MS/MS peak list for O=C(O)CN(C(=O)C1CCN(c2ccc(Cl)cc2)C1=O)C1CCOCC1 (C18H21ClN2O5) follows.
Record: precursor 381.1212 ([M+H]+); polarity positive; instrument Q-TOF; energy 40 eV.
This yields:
# high, > 30 %
222.0322,194.0374
# mid, 5–30 %
251.0593,166.0423
# low, ≤ 5 %
240.0429,138.0112,114.0921
CCS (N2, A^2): 191.2
